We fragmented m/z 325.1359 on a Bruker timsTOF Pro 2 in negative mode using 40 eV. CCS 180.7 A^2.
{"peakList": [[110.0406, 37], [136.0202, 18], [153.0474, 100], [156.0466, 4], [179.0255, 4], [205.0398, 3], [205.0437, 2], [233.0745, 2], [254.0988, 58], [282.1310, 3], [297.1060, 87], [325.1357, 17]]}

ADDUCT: [M-H]-
FORMULA: C19H19FN2O2
GROUPS: amide, benzene ring, aryl fluoride
SMILES: NC(=O)c1cc(NC(=O)C2(Cc3ccccc3)CCC2)ccc1F
NAME: 5-(1-benzylcyclobutaneamido)-2-fluorobenzamide
